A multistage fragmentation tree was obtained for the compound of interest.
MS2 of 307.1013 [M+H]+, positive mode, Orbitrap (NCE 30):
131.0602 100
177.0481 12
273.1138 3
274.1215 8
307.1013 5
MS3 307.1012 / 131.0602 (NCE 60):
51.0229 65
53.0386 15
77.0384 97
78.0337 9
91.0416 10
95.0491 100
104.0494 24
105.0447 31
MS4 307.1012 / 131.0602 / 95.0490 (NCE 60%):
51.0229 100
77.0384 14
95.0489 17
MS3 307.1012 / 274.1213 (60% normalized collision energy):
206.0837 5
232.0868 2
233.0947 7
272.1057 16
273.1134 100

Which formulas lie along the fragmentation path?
C17H15N4S+, minus C9H8N2S gives C8H7N2+
C17H15N4S+, minus HS gives C17H14N4+
{"formula": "C17H14N4S", "name": "4-(1H-Benzoimidazol-2-ylmethylsulfanyl)-2-methyl-quinazoline", "smiles": "n1c(C)nc(SCc2nc3ccccc3[nH]2)c2ccccc12"}
